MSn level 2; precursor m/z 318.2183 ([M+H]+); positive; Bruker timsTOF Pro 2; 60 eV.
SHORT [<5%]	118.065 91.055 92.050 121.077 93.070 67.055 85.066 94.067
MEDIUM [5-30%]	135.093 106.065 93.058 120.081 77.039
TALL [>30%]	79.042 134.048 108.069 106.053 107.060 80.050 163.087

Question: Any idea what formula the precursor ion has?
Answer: C18H28N3O2+
Question: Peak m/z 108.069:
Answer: C6H8N2+
Question: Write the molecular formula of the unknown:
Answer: C18H27N3O2
Question: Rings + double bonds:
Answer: 7
Question: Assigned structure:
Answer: C(=O)(NC1CCOC2(CCCC2)C1)NC(CC)c1ccncc1
Question: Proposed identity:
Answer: 3-{6-oxaspiro[4.5]decan-9-yl}-1-[1-(pyridin-4-yl)propyl]urea
